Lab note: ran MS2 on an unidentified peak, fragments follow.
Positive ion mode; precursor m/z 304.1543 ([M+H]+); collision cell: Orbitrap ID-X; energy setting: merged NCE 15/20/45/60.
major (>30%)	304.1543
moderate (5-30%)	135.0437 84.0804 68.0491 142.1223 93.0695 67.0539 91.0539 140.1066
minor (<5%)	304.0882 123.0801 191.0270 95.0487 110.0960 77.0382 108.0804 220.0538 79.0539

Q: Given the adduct [M+H]+, what is the neutral mass? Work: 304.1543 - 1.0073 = 303.1470 Da.
At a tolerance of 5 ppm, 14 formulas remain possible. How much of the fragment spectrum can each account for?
C17H21NO4 -0.1 ppm, 97%
C10H21N7O2S -2.4 ppm, 97%
C12H22ClN5O2 +2.7 ppm, 70%
C11H22N5O3P +3.3 ppm, 97%
C10H18FN7O3 +5.0 ppm, 97%
Coverage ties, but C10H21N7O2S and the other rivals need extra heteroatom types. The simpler C17H21NO4 is right (-0.1 ppm; RDBE 8).
Proposed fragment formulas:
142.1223 C8H16NO+, loss of C9H6O3
135.0437 C8H7O2+, loss of C9H15NO2; methylenedioxybenzyl or methoxybenzoyl
93.0695 C7H9+, loss of C10H13NO4
91.0539 C7H7+, loss of C10H15NO4; benzyl/tropylium
84.0804 C5H10N+, loss of C12H12O4; tetrahydropyridinium (piperidine type)
68.0491 C4H6N+, loss of C13H16O4
67.0539 C5H7+, loss of C12H15NO4
For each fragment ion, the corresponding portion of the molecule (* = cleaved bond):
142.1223 *N1C2CCC1CC(OC)C2
135.0437 *Cc1ccc2c(c1)OCO2
Pretty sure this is COC1CC2CCC(C1)N2C(=O)Cc1ccc2c(c1)OCO2 - formula checks out as C17H21NO4.
